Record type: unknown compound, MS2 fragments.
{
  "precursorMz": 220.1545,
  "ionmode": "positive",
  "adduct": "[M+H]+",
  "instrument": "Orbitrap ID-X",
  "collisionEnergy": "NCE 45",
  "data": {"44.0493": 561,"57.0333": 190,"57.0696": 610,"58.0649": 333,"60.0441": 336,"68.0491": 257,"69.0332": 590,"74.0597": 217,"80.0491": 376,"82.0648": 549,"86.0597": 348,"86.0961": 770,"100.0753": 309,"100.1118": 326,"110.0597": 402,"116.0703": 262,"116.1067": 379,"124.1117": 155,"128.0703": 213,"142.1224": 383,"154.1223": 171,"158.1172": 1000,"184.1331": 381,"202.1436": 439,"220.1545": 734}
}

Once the [M+H]+ adduct is accounted for, M = 220.1545 - 1.0073 = 219.1472 Da.
Only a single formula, C10H21NO4, lies within 5 ppm of the measured mass (+0.8 ppm, RDBE 1).
Consistent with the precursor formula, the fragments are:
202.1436 C10H20NO3+, loss of water (H2O)
158.1172 C8H16NO2+, loss of C2H6O2
142.1224 C8H16NO+, loss of C2H6O3
110.0597 C6H8NO+, loss of C4H14O3
86.0961 C5H12N+, loss of C5H10O4
82.0648 C5H8N+, loss of C5H14O4
69.0332 C4H5O+, loss of C6H17NO3
57.0696 C4H9+, loss of C6H13NO4; butyl cation
44.0493 C2H6N+, loss of C8H16O4
Give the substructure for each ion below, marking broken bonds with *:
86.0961 *CN(*)CCCC
82.0648 *CN(*)CCCC
57.0696 *CCCC
Answer: Miglustat; C10H21NO4; CCCCN1CC(O)C(O)C(O)C1CO
Stereochemistry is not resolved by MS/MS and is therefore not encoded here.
